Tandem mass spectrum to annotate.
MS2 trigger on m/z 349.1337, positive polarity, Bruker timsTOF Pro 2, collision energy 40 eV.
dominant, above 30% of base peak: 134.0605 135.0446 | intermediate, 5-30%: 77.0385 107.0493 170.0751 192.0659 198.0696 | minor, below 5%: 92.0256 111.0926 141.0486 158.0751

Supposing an [M+H]+ ion, M works out to 349.1337 - 1.0073 = 348.1264 Da.
Elemental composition C16H20N4O3S (+2.3 ppm, RDBE 9), picked from 86 formulas within 10 ppm.
Proposed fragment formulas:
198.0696 C8H12N3OS+, loss of C8H9NO2
192.0659 C10H10NO3+, loss of C6H11N3S
170.0751 C7H12N3S+, loss of C9H9NO3
158.0751 C6H12N3S+, loss of C10H9NO3
141.0486 C6H9N2S+, loss of C10H12N2O3
135.0446 C8H7O2+, loss of C8H14N4OS; methylenedioxybenzyl or methoxybenzoyl
134.0605 C8H8NO+, loss of C8H13N3O2S
107.0493 C7H7O+, loss of C9H14N4O2S
77.0385 C6H5+, loss of C10H16N4O3S; phenyl
Formula C16H20N4O3S - structure COc1ccc(C(=O)NC(=O)CSc2n[nH]c(C(C)(C)C)n2)cc1.
